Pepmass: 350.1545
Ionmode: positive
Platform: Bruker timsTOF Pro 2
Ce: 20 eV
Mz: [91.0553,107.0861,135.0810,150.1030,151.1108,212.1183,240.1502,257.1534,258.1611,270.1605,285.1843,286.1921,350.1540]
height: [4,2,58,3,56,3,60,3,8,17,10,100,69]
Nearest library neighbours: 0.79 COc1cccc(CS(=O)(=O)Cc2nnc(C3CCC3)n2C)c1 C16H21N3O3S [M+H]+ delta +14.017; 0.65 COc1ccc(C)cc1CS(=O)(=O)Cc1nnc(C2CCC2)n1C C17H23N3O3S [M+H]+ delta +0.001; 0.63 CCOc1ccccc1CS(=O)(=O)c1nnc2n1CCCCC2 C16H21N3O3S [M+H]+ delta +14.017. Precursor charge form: [M+H]+. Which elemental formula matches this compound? C17H23N3O3S. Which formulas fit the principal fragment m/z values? 135.0810 C9H11O+; 91.0553 C7H7+. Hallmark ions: 91.0553 = benzyl/tropylium. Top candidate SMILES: CCOc1ccccc1CS(=O)(=O)Cc1nnc(C2CCC2)n1C.
